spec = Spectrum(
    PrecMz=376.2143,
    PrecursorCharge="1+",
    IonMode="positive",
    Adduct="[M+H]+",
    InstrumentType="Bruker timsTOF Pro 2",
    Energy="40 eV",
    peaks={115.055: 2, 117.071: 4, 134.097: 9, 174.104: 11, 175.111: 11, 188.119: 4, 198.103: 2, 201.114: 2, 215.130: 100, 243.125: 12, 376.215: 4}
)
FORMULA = C22H25N5O
SMILES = Cc1cc(C)nc(-n2nc(C)c(CC(=O)NC3(c4ccccc4)CC3)c2C)n1
